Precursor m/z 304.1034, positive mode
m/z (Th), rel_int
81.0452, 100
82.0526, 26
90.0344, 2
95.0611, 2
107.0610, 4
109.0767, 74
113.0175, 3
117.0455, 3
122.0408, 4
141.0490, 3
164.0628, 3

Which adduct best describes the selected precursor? [M+H]+
Exact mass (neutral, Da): 303.0954
Possible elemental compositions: C9H17F3N3O3P (+0.5 ppm), C14H14FN5S (+2.4 ppm), C13H16ClF2N3O (+3.7 ppm), C7H19Cl2N7O2 (-5.3 ppm); 42 CHNOPSFCl formulas within 10 ppm
Chemical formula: C14H14FN5S
From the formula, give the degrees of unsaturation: 10
Candidate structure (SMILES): CCn1ccnc1CSc1nnc(-c2ccccc2F)[nH]1
Instrument: Bruker timsTOF Pro 2
Which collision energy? 60 eV
CCS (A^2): 166.9
